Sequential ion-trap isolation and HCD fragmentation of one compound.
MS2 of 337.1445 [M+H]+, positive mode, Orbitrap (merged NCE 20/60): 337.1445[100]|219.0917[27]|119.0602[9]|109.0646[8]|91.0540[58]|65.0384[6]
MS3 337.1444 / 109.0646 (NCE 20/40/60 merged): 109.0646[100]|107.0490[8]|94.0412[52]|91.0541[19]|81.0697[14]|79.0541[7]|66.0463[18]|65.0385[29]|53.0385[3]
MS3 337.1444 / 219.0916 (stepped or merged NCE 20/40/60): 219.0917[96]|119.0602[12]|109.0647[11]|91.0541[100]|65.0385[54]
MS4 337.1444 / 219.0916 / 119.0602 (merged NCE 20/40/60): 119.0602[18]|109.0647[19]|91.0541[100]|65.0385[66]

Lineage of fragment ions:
C22H17N4+, minus C7H6N2 gives C15H11N2+, minus C8H4 gives C7H7N2+
Elemental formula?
C22H16N4
Identify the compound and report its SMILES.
Cc1ccc(-c2nnc(-n3cnc4ccccc43)c3ccccc23)cc1
